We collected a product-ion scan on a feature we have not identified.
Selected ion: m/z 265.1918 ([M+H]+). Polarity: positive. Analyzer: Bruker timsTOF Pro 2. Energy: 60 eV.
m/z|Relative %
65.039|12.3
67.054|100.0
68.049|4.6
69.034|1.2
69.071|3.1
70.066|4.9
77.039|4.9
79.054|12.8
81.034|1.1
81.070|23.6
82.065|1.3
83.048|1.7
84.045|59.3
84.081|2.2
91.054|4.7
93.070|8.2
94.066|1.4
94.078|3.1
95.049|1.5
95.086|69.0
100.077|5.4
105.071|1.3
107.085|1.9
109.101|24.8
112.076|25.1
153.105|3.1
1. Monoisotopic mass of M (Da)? 264.1838
2. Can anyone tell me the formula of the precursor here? C15H25N2O2+
3. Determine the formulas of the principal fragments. 112.076 C6H10NO+, 109.101 C8H13+, 95.086 C7H11+, 84.045 C4H6NO+, 67.054 C5H7+
4. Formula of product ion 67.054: C5H7+
5. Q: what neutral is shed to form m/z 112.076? C9H15NO
6. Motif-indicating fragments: 70.066 = pyrrolinium (proline/pyrrolidine immonium)
7. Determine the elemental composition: C15H24N2O2
8. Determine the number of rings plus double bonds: 5
9. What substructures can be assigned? amide; lactam
10. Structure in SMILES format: O=C1CCC(CCNC(=O)CC2CC3CCC2C3)N1
